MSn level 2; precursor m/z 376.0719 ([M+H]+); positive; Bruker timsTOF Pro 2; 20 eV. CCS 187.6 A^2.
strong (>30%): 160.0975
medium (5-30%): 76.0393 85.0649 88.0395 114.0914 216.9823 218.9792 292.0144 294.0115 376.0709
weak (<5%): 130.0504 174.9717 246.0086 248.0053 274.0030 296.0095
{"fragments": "292.0144 C11H12Cl2NO4+; 274.0030 C11H10Cl2NO3+; 216.9823 C9H7Cl2O2+; 160.0975 C7H14NO3+; 114.0914 C6H12NO+; 88.0395 C3H6NO2+; 85.0649 C5H9O+; 76.0393 C2H6NO2+", "formula": "C16H19Cl2NO5", "rdbe": "7", "groups": "carboxylic acid, amide, benzene ring, aryl chloride", "smiles": "O=C(O)CN(C(=O)CCOc1ccc(Cl)cc1Cl)C1CCOCC1"}
